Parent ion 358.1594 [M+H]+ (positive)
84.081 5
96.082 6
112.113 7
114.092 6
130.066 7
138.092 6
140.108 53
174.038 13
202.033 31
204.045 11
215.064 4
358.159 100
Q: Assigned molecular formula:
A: C19H23N3O2S
Q: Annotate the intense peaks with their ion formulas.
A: 202.033 C11H8NOS+, 174.038 C10H8NS+, 140.108 C8H14NO+, 112.113 C7H14N+, 96.082 C6H10N+
Q: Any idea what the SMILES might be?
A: C12CCCN1CC(CNC(=O)c1csc(-c3ccc(C)cc3)n1)OC2
Q: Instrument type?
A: Bruker timsTOF Pro 2
Q: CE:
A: 20/40/60 eV combined
Q: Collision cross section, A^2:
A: 191.6
